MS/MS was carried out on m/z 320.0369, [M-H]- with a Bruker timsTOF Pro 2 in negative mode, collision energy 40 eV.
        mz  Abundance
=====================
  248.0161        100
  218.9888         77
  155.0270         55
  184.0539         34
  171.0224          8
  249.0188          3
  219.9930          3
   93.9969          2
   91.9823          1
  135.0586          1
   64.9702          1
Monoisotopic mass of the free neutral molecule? 321.0438
Elemental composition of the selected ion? C12H15ClNO5S-
Key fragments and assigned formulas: 248.0161 C9H11ClNO3S-, 218.9888 C8H8ClO3S-, 155.0270 C8H8ClO-
State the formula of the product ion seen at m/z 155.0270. C8H8ClO-
Which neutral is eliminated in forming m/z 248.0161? C3H4O2
What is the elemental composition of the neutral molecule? C12H16ClNO5S
What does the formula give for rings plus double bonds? 5
Does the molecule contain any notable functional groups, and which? carboxylic acid; methoxy; sulfonamide; benzene ring; aryl chloride
SMILES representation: COCc1cc(Cl)cc(S(=O)(=O)N(C)C(C)C(=O)O)c1
Identity: 2-[N-methyl-3-chloro-5-(methoxymethyl)benzenesulfonamido]propanoic acid
